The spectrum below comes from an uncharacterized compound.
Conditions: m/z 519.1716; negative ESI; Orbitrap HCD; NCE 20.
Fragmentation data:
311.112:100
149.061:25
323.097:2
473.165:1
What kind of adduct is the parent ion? [M+HCOO]-
Formula: C21H30O12
Name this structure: 3,4-Dihydroxyallylbenzene 3,4-di-O-glucoside
Connectivity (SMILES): C=CCc1ccc(OC2OC(CO)C(O)C(O)C2O)c(OC2OC(CO)C(O)C(O)C2O)c1
In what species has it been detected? Piper retrofractum, Alpinia officinarum
